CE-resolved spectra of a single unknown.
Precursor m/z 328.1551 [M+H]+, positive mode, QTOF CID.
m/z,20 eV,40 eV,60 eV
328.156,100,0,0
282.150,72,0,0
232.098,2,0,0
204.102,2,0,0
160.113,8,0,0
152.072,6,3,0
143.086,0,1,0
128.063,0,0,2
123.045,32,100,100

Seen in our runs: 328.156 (C19H22NO4+) tops the low-energy scan, 123.045 (C7H7O2+) tops the high-energy scan.
1. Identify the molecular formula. C19H21NO4
2. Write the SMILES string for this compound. Cc1cc(C(=O)N2CCC(C(=O)O)(c3ccccc3)CC2)oc1C
3. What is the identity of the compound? 1-(4,5-dimethylfuran-2-carbonyl)-4-phenylpiperidine-4-carboxylic acid
